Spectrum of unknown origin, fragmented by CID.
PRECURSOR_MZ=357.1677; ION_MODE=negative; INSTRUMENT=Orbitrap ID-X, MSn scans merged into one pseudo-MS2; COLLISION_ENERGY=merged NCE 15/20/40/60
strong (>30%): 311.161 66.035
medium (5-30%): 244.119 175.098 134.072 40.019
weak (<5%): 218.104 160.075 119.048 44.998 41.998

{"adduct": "[M+HCOO]-", "neutral_mass": "312.1699", "diagnostic_ions": "41.998 = cyanate", "formula": "C16H20N6O", "groups": "amide; pyrazole", "smiles": "Cc1nn(C)c(C)c1-c1cc(C(=O)NCCn2cccc2)[nH]n1"}
